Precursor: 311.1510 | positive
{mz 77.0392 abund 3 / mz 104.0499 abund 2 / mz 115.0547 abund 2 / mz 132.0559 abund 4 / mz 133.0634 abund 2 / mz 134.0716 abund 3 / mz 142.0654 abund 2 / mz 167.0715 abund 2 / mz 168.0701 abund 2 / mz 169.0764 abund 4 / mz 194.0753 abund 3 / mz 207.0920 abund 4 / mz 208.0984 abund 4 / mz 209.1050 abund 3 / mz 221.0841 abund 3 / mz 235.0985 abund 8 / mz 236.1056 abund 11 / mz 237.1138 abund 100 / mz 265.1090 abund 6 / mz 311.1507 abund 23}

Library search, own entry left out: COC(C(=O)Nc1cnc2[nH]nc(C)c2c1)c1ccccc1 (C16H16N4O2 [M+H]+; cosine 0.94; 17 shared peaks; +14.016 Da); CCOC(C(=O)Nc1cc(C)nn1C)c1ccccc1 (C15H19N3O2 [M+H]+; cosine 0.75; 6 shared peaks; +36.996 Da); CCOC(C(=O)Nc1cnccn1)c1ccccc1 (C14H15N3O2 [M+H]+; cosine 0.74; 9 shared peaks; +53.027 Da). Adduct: [M+H]+. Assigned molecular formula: C17H18N4O2. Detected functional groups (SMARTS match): amide; benzene ring; pyridine; pyrazole. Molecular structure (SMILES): CCOC(C(=O)Nc1cnc2n[nH]c(C)c2c1)c1ccccc1. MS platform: Bruker timsTOF Pro 2. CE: 20/40/60 eV combined.
